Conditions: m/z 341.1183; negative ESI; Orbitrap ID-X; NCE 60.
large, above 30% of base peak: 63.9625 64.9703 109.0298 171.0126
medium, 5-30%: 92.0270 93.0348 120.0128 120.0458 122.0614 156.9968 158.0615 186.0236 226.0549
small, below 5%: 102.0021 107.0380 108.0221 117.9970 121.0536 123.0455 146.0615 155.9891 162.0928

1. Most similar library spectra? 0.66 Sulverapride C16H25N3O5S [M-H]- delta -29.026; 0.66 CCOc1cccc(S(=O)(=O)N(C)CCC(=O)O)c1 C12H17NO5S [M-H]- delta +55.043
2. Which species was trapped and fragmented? [M-H]-
3. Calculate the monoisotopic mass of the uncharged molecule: 342.1249
4. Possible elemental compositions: C10H21Cl2FN8 (+1.6 ppm), C15H22N2O5S (+1.9 ppm), C17H19N4O2P (+3.0 ppm), C14H27ClO5S (-3.5 ppm), C10H23ClN6O3S (+4.4 ppm); 38 CHNOPSFCl formulas within 5 ppm
5. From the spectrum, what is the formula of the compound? C15H22N2O5S
6. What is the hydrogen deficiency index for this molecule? 6
7. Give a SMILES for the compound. COc1ccc(C(=O)O)c(S(=O)(=O)NCC2CC(N(C)C)C2)c1
